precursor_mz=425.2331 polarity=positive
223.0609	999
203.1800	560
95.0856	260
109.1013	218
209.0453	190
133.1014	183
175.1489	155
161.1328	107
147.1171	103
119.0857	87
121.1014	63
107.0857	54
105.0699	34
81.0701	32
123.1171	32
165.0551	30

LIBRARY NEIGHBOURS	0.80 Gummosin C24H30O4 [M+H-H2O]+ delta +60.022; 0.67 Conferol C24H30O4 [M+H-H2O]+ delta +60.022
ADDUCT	[M+H-H2O]+
FORMULA	C26H34O6
PRECURSOR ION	C26H33O5+
FRAGMENTS	223.0609 C11H11O5+; 203.1800 C15H23+; 95.0856 C7H11+
SMILES	COc1cc2ccc(=O)oc2c(OC)c1OCC1C(C)=CCC2C(C)(C)C(O)CCC12C
INSTRUMENT	Orbitrap ID-X
COLLISION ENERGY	NCE 20%
